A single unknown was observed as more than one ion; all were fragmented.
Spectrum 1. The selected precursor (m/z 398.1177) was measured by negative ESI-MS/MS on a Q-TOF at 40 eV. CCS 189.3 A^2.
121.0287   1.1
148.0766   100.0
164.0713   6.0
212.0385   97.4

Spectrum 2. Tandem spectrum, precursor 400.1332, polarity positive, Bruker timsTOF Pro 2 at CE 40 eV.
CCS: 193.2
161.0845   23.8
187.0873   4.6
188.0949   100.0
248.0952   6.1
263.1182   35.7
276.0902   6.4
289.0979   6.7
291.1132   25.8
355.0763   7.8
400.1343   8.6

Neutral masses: 399.1250 from 398.1177 as [M-H]-, 399.1259 from 400.1332 as [M+H]+.
FORMULA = C20H21N3O4S
FRAGMENTS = from the [M-H]- precursor, 212.0385 C9H10NO3S-; 148.0766 C9H10NO-
SMILES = c1(=O)cc(CC)[nH]c2ccc(NS(=O)(=O)c3cccc(C(=O)N(C)C)c3)cc12
